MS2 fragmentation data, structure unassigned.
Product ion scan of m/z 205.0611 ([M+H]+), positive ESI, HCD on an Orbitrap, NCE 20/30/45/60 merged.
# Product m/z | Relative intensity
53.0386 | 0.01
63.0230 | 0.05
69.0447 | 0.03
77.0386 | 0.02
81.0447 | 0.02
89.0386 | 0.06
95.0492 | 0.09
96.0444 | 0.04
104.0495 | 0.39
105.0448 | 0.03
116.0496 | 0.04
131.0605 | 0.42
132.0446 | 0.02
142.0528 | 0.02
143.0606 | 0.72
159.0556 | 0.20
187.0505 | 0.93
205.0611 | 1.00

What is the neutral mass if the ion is [M+H]+? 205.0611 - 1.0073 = 204.0538 Da.
5 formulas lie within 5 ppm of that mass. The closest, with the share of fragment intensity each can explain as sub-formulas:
C10H8N2O3 +1.6 ppm, 100%
C8H10F2N2S +2.7 ppm, 20%
C7H9FN2O4 -4.0 ppm, 8%
C7H12ClF3O +4.6 ppm, 0%
Evidence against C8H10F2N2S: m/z 187.0505 is matched only by C10H7N2O2+ from C10H8N2O3.
Best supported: C10H8N2O3, mass error +1.6 ppm, RDBE 8.
Taking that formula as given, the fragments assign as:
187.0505 C10H7N2O2+, loss of water (H2O)
159.0556 C9H7N2O+, loss of formic acid (or H2O + CO) (CH2O2)
143.0606 C9H7N2+, loss of CH2O3
131.0605 C8H7N2+, loss of C2H2O3
95.0492 C6H7O+, loss of C4H2N2O2
69.0447 C3H5N2+, loss of C7H4O3
63.0230 C5H3+, loss of C5H6N2O3
Product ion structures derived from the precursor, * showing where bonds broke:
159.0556 *c1cc(-n2ccnc2)ccc1O
143.0606 *c1ccc(-n2ccnc2)cc1*
95.0492 *c1ccc(O)c(*)c1
69.0447 *n1ccnc1
This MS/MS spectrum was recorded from O=C(O)c1cc(-n2ccnc2)ccc1O, which has the formula C10H8N2O3.
